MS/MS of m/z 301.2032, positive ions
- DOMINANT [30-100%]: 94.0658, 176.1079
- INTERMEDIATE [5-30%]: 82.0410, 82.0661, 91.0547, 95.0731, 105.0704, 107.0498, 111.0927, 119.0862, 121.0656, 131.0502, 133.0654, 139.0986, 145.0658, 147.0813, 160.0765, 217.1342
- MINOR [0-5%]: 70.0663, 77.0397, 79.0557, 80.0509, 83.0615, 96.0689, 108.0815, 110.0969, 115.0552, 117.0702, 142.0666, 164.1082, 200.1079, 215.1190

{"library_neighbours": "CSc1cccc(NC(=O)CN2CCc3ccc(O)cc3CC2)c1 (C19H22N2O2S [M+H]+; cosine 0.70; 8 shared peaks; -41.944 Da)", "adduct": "[M+H]+", "neutral_mass": "300.1950", "formula": "C17H24N4O", "smiles": "CC1COc2ccccc2CN1Cc1cn(C(C)(C)C)nn1", "instrument": "Bruker timsTOF Pro 2", "collision_energy": "40 eV", "ccs": "175.3"}
